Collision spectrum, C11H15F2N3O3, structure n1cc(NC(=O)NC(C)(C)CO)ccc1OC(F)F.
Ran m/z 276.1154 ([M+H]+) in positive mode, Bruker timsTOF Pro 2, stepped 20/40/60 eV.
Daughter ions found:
ABUNDANT (above 30% of base peak): [187.032 / 119.025 / 204.059 / 276.116 / 93.045]
LESS ABUNDANT (5-30%): [136.051 / 137.036 / 139.031 / 167.026 / 91.029 / 161.053 / 90.092 / 208.109 / 111.056]
LOW ABUNDANCE (below 5%): [109.040 / 76.018 / 81.045 / 141.046]
